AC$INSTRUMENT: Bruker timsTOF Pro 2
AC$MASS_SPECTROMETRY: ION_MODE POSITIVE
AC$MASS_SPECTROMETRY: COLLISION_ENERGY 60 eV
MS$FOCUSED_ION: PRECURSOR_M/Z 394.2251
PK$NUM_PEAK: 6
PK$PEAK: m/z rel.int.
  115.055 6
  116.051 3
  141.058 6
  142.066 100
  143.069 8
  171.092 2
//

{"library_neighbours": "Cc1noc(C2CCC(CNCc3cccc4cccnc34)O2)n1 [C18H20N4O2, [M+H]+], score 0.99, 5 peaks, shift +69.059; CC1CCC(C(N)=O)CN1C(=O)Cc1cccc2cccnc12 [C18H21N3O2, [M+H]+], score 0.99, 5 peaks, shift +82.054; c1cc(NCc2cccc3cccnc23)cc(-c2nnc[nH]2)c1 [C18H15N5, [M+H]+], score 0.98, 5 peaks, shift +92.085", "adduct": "[M+H]+", "formula": "C22H27N5O2", "fragments": "142.066 C10H8N+; 141.058 C10H7N+", "smiles": "c1ccc2cccc(CNCC3CC(=O)N(CCOC)C3c3cnn(C)c3)c2n1"}
